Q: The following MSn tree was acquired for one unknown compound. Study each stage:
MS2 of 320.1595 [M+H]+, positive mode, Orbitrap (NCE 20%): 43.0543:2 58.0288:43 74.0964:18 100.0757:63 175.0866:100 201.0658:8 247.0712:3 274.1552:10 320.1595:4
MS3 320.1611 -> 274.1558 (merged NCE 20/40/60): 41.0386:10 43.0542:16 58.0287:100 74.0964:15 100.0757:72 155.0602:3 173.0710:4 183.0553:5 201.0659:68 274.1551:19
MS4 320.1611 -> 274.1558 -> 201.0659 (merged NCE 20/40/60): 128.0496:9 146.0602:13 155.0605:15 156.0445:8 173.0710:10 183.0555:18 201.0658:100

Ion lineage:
C16H22N3O4+ -(CH2O2)-> C15H20N3O2+ -(C4H11N)-> C11H9N2O2+
Formula: C16H21N3O4
Smiles: CC(C)N(C)C(=O)NC(Cc1c[nH]c2ccc(O)cc12)C(=O)O
